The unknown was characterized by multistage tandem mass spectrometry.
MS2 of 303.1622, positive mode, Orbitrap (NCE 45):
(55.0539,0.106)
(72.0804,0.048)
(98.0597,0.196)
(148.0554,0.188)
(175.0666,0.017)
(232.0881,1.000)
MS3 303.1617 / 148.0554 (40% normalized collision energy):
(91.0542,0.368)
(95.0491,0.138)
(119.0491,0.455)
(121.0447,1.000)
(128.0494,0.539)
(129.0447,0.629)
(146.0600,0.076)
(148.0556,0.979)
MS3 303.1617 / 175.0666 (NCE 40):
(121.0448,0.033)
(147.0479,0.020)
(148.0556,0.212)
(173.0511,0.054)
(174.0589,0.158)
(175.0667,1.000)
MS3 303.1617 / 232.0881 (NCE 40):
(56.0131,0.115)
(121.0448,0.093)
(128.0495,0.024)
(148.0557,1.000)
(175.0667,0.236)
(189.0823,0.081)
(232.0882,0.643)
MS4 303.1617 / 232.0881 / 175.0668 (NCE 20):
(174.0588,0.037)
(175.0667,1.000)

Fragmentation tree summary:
C16H20FN4O+, minus C6H12N2O gives C10H8FN2+
C16H20FN4O+, minus C4H9N gives C12H11FN3O+, minus C2H3NO gives C10H8FN2+
adduct	[M+H]+
formula	C16H19FN4O
smiles	C(NC(=O)N1CCCC1)c1cc(F)ccc1-n1ccnc1C
